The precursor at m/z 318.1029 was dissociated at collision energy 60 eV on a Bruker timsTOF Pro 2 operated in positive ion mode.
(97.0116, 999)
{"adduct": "[M+H]+", "neutral_mass": "317.0946", "formula": "C14H15N5O2S", "groups": "alcohol, pyridine, thiophene", "smiles": "OC(COCc1cccs1)Cn1nnnc1-c1ccccn1", "name": "1-[5-(pyridin-2-yl)-1H-1,2,3,4-tetrazol-1-yl]-3-[(thiophen-2-yl)methoxy]propan-2-ol"}
